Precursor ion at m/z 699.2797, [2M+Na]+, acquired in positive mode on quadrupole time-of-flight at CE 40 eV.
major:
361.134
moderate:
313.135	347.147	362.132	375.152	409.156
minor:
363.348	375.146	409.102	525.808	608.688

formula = C17H20F2N2O3
